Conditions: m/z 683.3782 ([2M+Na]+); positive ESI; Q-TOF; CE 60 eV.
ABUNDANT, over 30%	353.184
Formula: C19H26N2O3
Fragments: 353.184 C19H26N2NaO3+
